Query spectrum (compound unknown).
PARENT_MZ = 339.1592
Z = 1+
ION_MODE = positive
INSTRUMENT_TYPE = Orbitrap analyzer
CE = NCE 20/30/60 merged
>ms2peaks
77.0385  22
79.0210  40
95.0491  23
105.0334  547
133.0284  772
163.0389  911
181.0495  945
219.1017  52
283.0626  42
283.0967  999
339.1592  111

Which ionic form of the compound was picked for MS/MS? [M+H]+. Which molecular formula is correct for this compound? C21H22O4. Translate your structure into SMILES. c1(O)c(C(=O)C=Cc2ccc(O)cc2)ccc(OC)c1CC=C(C)C. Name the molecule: 4-Hydroxyderricin.
